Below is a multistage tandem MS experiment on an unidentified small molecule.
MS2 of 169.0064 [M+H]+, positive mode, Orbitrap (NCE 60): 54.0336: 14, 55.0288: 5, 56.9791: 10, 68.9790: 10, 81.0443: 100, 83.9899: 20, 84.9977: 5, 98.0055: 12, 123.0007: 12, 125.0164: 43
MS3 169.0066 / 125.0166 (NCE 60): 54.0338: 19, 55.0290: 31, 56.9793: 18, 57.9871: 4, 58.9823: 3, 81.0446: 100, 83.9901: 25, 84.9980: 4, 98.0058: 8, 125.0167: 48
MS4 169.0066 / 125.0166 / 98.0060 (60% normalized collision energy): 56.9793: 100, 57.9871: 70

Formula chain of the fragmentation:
C6H5N2O2S+, minus CO2 gives C5H5N2S+, minus CHN gives C4H4NS+
Formula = C6H4N2O2S
Smiles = O=C(O)c1cn2ccnc2s1
Name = IMIDAZO[2,1-B]THIAZOLE-2-CARBOXYLIC ACID
